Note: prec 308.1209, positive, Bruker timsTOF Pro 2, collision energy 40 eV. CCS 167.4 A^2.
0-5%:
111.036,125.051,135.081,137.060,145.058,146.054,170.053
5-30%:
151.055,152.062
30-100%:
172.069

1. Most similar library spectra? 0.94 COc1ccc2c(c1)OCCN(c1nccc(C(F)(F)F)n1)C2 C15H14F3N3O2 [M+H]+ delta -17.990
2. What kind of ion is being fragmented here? [M+H]+
3. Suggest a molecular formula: C15H15F2N3O2
4. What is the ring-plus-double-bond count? 9
5. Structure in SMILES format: COc1ccc2c(c1)OCCN(c1nccc(C(F)F)n1)C2
